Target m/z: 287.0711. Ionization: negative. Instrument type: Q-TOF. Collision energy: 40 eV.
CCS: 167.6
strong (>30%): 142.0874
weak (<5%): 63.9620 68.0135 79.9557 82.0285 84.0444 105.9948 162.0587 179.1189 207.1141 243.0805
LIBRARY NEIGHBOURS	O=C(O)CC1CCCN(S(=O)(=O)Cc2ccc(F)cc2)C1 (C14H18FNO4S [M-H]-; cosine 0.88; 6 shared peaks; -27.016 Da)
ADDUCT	[M-H]-
NEUTRAL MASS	288.0780
FORMULA	C11H16N2O5S
FRAGMENTS	162.0587 C6H12NO2S-; 142.0874 C7H12NO2-
GROUPS	carboxylic acid, sulfonamide, piperidine
NAME	6-methyl-1-[(1,2-oxazol-3-yl)methanesulfonyl]piperidine-3-carboxylic acid
SMILES	CC1CCC(C(=O)O)CN1S(=O)(=O)Cc1ccon1
